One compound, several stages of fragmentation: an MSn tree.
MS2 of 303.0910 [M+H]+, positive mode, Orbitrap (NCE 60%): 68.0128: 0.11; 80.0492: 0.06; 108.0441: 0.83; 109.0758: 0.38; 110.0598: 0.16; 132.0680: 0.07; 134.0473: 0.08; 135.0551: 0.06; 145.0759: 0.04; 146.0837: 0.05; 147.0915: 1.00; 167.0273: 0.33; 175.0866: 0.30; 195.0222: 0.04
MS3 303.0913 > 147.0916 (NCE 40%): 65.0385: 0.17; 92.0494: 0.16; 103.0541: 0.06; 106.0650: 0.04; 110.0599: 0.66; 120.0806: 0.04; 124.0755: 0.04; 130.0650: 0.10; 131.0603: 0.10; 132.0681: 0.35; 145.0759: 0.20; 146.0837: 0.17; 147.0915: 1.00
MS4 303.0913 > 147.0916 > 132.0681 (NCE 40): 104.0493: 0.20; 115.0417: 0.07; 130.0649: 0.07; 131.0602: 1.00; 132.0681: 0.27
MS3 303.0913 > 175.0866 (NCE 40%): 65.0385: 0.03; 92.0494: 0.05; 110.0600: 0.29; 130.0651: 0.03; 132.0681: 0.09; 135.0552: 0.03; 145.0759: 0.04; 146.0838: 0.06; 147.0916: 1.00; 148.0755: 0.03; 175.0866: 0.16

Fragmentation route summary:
C14H15N4O2S+ -(C5H4N2O2S)-> C9H11N2+ -(CH3)-> C8H8N2+
C14H15N4O2S+ -(C4H4N2OS)-> C10H11N2O+
FORMULA: C14H14N4O2S
SMILES: c1(NC(=O)CC2CSc3nccc(=O)n32)cc(C)ccn1
